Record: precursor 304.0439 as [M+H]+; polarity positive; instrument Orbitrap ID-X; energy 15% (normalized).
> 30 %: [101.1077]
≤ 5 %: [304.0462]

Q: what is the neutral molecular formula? C12H15Cl2N3S. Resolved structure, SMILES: CN1CCN(C(=S)Nc2ccc(Cl)c(Cl)c2)CC1.
